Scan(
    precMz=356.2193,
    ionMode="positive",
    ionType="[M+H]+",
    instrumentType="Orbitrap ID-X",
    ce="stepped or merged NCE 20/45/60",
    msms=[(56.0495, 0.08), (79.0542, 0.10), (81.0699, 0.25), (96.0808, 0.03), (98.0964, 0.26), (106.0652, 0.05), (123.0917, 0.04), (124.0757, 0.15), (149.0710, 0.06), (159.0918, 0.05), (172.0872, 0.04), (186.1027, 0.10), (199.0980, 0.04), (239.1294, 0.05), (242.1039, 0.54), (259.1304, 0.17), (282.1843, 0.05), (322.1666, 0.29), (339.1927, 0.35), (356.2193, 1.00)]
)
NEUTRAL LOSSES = H3N (ammonia) to 339.1927
FORMULA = C18H25N7O
SMILES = Cc1ccc(Nc2cc(NC3CCCCC3N)nnc2C(N)=O)nc1C
